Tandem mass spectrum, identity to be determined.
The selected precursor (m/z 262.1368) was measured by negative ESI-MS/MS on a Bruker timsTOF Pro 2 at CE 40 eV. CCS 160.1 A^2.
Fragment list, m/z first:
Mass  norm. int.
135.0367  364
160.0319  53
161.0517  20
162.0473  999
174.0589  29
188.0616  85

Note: [M-H]- assumed; M = 262.1368 + 1.0073 = 263.1441 Da.
Even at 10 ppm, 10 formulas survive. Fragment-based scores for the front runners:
C14H18FN3O +2.6 ppm, 100%
C7H15F2N9 +8.5 ppm, 77%
C9H21N5O2S +9.4 ppm, 100%
Fragment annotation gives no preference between C14H18FN3O and C9H21N5O2S; C14H18FN3O is the formula (+2.6 ppm, RDBE 7).
Product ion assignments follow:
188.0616 C10H7FN3-, loss of C4H10O
162.0473 C8H5FN3-, loss of C6H12O
160.0319 C8H3FN3-, loss of C6H14O
The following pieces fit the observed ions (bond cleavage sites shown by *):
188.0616 *CC(*)Nc1ncnc2ccc(F)cc12
162.0473 *Nc1ncnc2ccc(F)cc12
160.0319 *Nc1ncnc2ccc(F)cc12
The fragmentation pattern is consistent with c1(F)ccc2ncnc(NC(CCO)C(C)C)c2c1, formula C14H18FN3O.
